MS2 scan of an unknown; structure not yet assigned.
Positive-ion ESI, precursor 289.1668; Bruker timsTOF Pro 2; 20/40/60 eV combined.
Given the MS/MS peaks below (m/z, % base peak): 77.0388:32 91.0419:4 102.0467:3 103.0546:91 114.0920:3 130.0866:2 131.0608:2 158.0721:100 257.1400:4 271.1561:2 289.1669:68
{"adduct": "[M+H]+", "neutral_losses": "CH4O (methanol) to 257.1400", "formula": "C15H20N4O2", "smiles": "COC1CC(CO)N(Cc2cnn(-c3ccccc3)n2)C1"}
